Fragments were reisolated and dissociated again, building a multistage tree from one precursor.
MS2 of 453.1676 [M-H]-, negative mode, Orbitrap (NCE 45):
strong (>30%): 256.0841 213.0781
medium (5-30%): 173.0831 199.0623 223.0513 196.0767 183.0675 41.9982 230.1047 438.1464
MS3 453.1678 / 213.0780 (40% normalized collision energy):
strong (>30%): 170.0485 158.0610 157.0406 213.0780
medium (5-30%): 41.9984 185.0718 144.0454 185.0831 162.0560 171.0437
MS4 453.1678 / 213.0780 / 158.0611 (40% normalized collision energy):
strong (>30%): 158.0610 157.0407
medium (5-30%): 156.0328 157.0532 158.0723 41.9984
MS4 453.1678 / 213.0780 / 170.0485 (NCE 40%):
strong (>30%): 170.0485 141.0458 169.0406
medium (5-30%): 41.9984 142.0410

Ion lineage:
C25H21N6O3-, minus C14H12N2O2 gives C11H9N4O-, minus CH3N2 gives C10H6N2O-
Question: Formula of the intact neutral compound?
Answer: C25H22N6O3
Question: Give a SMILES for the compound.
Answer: c12ccccc1cc(C1(C)NC(=O)N(CC(=O)Nc3ccc(-c4n[nH]c(C)n4)cc3)C1=O)cc2
